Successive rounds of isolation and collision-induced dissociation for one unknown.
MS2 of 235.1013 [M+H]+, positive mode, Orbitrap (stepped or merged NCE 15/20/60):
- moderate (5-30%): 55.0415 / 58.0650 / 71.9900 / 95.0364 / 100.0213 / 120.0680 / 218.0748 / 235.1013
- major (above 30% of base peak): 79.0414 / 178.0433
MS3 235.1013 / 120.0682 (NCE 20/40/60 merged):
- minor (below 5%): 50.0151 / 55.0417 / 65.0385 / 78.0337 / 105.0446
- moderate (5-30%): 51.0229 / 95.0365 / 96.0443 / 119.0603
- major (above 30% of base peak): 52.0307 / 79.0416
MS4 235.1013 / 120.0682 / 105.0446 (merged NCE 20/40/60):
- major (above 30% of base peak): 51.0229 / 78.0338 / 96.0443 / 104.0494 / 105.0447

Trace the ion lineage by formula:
C11H15N4S+, minus C4H7N2S gives C7H8N2+, minus CH3 gives C6H5N2+
formula: C11H14N4S
smiles: CC(=NNC(=S)N1CCC1)c1ccccn1
